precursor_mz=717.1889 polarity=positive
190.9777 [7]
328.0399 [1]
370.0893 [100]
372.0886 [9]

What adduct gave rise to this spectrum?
[2M+Na]+
Anyone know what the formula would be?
C18H18FNO3S
Which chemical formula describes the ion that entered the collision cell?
C36H36F2N2NaO6S2+
Top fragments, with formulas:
190.9777 C7H4NaO3S+
Q: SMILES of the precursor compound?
CC(C)S(=O)(=O)c1ccccc1C(=O)N1CCc2ccc(F)cc21
Instrument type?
Bruker timsTOF Pro 2
Which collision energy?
40 eV
Collision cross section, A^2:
253.6
